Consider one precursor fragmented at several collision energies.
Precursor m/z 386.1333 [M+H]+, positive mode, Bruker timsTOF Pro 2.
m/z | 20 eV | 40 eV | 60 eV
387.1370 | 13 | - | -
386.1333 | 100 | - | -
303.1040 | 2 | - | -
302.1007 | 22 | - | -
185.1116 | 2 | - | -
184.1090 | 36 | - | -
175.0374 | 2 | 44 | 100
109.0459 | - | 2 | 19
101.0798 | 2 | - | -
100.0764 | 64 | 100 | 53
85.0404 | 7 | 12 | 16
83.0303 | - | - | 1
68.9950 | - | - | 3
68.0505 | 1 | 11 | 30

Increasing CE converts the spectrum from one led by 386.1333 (C17H19F3N3O4+) to one led by 175.0374 (C8H6F3O+).
Question: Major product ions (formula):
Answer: 302.1007 C14H15F3NO3+, 175.0374 C8H6F3O+, 100.0764 C5H10NO+, 85.0404 C3H5N2O+, 68.0505 C4H6N+
Question: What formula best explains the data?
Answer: C17H18F3N3O4
Question: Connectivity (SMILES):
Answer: COC1CC(c2nnc(C)o2)N(C(=O)Cc2ccc(OC(F)(F)F)cc2)C1
